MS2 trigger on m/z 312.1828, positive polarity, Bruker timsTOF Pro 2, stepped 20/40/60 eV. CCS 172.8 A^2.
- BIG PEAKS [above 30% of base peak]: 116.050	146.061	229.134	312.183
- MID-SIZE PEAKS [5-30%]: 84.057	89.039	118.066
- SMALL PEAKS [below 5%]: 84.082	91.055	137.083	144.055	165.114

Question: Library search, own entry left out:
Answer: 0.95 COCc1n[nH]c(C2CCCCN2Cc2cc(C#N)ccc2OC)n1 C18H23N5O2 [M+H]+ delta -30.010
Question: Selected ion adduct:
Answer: [M+H]+
Question: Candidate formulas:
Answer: C14H30FNOS2 (+0.8 ppm), C17H21N5O (+2.9 ppm), C13H27ClFN3O2 (-6.6 ppm), C14H31ClNO2P (-8.3 ppm), C15H31Cl2NO (-8.8 ppm); 20 CHNOPSFCl formulas within 10 ppm
Question: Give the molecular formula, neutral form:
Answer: C17H21N5O
Question: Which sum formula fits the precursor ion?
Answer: C17H22N5O+
Question: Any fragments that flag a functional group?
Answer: 91.055 = benzyl/tropylium
Question: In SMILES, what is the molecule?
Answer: COc1ccc(C#N)cc1CN1CCCCC1c1n[nH]c(C)n1
Question: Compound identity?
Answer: 4-methoxy-3-{[2-(5-methyl-1H-1,2,4-triazol-3-yl)piperidin-1-yl]methyl}benzonitrile
